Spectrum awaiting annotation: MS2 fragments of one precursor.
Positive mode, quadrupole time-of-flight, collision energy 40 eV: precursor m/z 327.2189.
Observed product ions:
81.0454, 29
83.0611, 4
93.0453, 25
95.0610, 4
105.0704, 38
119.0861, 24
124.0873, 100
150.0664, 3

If [M+H]+ is correct, the neutral compound is 327.2189 - 1.0073 = 326.2116 Da.
Formula: C19H26N4O, +2.9 ppm, RDBE 9 (one of 19 candidates at 10 ppm).
Key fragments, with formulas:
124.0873 C6H10N3+, loss of C13H17NO
105.0704 C8H9+, loss of C11H18N4O
95.0610 C5H7N2+, loss of C14H20N2O
93.0453 C5H5N2+, loss of C14H22N2O
81.0454 C4H5N2+, loss of C15H22N2O
Explained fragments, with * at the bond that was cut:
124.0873 *N(C)Cc1cnccn1
105.0704 *C(*)c1cccc(C)c1
95.0610 *Cc1cnccn1
93.0453 *Cc1cnccn1
Correct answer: Cc1cccc(C(NC(=O)N(C)Cc2cnccn2)C(C)(C)C)c1 with formula C19H26N4O
